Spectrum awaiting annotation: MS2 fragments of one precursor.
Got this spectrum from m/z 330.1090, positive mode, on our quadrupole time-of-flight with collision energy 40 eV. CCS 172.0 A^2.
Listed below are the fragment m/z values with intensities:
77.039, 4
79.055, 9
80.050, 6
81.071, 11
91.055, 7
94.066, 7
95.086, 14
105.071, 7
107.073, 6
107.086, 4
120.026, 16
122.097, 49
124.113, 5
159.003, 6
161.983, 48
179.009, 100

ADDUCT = [M+H]+
NEUTRAL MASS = 329.1010
FORMULA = C14H17F2N3O2S
RDBE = 7
SMILES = FC(F)c1cc(O)nc(SCCCC2(C#N)CCOCC2)n1
